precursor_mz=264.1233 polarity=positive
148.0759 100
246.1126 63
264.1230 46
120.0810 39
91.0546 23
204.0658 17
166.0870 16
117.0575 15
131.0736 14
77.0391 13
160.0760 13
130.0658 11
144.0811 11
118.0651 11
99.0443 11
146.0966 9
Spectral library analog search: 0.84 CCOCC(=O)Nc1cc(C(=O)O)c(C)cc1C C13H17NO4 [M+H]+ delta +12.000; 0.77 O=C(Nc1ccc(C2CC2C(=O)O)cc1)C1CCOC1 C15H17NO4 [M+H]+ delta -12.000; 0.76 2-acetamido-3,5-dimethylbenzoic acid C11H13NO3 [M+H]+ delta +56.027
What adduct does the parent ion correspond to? [M+H]+
Possible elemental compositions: C14H17NO4 (+1.0 ppm), C11H18FNO5 (-3.3 ppm), C8H18N5O3P (+4.9 ppm), C15H18FNS (+6.2 ppm), C12H22FNS2 (-6.6 ppm); 14 CHNOPSFCl formulas within 10 ppm
Which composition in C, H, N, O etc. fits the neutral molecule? C14H17NO4
Any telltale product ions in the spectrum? 77.0391 = phenyl
So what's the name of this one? 2-methyl-3-(N-methyloxolane-3-amido)benzoic acid
Predicted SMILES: Cc1c(C(=O)O)cccc1N(C)C(=O)C1CCOC1
MS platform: Bruker timsTOF Pro 2
Energy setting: stepped 20/40/60 eV
Collision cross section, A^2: 158.1
